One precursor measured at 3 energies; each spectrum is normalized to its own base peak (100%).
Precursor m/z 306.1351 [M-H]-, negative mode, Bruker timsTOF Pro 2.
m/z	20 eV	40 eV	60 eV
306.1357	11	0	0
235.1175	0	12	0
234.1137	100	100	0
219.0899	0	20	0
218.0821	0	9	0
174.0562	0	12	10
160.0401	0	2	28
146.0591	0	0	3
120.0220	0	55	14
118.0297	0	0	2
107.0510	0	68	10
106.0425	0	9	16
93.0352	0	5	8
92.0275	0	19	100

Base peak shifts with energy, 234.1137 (C13H16NO3-) first, then 92.0275 (C6H4O-) at the top of the ramp.
- Top-ranked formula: C16H21NO5
- Structure, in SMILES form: COc1ccc(C(=O)N(CCC(=O)O)C2CCOCC2)cc1
